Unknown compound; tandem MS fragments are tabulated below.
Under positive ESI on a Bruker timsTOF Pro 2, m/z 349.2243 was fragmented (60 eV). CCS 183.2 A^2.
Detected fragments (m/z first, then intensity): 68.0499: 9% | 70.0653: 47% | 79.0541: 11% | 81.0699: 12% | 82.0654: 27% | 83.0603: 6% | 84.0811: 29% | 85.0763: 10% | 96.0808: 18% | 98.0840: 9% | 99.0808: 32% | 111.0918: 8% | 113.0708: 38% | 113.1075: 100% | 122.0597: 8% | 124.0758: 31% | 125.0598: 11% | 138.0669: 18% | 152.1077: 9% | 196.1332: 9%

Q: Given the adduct [M+H]+, what is the neutral mass? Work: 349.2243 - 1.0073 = 348.2170 Da.
21 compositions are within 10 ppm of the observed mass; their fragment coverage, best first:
C11H28N10OS +0.6 ppm, 100%
C18H28N4O3 +2.5 ppm, 100%
C12H29N8O2P +5.5 ppm, 100%
C11H25FN10O2 +7.0 ppm, 100%
C15H29FN4O4 -0.7 ppm, 98%
Tie-break: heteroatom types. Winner C18H28N4O3 (+2.5 ppm, RDBE 7); runner-up C11H28N10OS needs more element kinds.
Explained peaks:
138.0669 C6H8N3O+, loss of C12H21NO2
124.0758 C7H10NO+, loss of C11H19N3O2
113.1075 C6H13N2+, loss of C12H16N2O3
99.0808 C6H11O+, loss of C12H18N4O2
96.0808 C6H10N+, loss of C12H19N3O3
84.0811 C5H10N+, loss of C13H19N3O3
82.0654 C5H8N+, loss of C13H21N3O3
81.0699 C6H9+, loss of C12H20N4O3
70.0653 C4H8N+, loss of C14H21N3O3
Bond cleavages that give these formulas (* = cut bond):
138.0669 *N(*)Cc1noc(C2CC2)n1
113.1075 *CN1CCCN(*)CC1
99.0808 *C1CCCOC1C
Our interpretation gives 1-[(5-cyclopropyl-1,2,4-oxadiazol-3-yl)methyl]-4-(2-methyloxane-3-carbonyl)-1,4-diazepane (C18H28N4O3): CC1OCCCC1C(=O)N1CCCN(Cc2noc(C3CC3)n2)CC1
